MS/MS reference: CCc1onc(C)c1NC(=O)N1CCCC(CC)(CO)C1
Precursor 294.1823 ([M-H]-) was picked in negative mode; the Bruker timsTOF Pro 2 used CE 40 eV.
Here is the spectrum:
82.0303 15
84.0458 48
110.0254 44
112.0405 39
125.0710 24
140.1088 33
152.0573 15
168.1398 100
CCS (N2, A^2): 182.2
